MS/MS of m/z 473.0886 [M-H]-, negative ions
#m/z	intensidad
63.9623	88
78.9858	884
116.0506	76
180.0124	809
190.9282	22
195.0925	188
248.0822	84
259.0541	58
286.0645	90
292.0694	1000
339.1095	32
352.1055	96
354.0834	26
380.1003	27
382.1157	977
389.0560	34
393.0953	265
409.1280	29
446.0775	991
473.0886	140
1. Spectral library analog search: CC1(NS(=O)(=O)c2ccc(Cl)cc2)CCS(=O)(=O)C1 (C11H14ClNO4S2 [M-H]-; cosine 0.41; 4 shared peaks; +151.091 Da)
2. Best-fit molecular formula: C22H17F3N4O3S
3. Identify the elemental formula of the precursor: C22H16F3N4O3S-
4. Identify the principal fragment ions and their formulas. 446.0775 C21H15F3N3O3S-, 180.0124 C8H6NO2S-, 78.9858 CH3O2S-
5. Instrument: Orbitrap ID-X
6. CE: 15% (normalized)
